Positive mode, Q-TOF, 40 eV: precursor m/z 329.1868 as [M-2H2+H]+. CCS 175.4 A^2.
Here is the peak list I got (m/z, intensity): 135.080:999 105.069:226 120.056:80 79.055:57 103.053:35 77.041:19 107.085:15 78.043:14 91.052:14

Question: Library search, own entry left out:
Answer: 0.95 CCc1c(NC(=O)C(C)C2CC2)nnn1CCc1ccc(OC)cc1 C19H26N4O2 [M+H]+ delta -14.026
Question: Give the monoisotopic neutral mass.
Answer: 332.2100
Question: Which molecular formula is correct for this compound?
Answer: C19H28N2O3
Question: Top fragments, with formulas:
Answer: 135.080 C9H11O+, 120.056 C8H8O+, 105.069 C8H9+, 103.053 C8H7+, 79.055 C6H7+
Question: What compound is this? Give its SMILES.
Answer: O1COc2cc(CCC(=O)NC3CC(C)(C)NC(C)(C)C3)ccc21
